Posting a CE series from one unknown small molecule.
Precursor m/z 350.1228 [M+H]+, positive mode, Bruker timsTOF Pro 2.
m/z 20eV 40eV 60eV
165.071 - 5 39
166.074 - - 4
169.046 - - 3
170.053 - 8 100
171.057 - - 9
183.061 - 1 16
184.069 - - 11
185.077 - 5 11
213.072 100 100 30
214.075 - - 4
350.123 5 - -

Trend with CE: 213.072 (C14H10FO+) dominant early, 170.053 (C12H7F+) dominant late.
Give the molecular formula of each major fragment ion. 213.072 C14H10FO+, 185.077 C13H10F+, 184.069 C13H9F+, 183.061 C13H8F+, 170.053 C12H7F+. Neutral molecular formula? C18H20FNO3S. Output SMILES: CCS(=O)(=O)CCNC(=O)c1ccc(-c2ccc(C)cc2)cc1F. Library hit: N-[2-(ethanesulfonyl)ethyl]-3-fluoro-4'-methyl-[1,1'-biphenyl]-4-carboxamide.
